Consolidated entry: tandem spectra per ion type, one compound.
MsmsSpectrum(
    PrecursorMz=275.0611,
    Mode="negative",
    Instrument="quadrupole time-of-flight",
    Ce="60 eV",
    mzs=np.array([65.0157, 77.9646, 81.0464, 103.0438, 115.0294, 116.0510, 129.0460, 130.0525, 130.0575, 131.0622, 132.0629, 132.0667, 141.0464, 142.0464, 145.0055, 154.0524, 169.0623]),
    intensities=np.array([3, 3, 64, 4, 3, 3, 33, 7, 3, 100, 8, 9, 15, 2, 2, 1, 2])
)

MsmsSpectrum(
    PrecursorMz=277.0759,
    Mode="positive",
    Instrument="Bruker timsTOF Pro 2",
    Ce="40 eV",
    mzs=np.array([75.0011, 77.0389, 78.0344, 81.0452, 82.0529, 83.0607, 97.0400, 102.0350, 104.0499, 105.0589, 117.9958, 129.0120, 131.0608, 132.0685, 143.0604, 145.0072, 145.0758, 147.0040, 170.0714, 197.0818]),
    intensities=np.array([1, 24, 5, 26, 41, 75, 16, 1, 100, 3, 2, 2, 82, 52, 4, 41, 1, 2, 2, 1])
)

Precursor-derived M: 276.0684 from 275.0611 as [M-H]-, 276.0686 from 277.0759 as [M+H]+.
{"formula": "C12H12N4O2S", "fragments": "from the [M+H]+ precursor, 132.0685 C8H8N2+; 131.0608 C8H7N2+; 104.0499 C7H6N+; 83.0607 C4H7N2+; 82.0529 C4H6N2+", "smiles": "Cc1cccc(NS(=O)(=O)c2cnn(C)c2)c1C#N"}
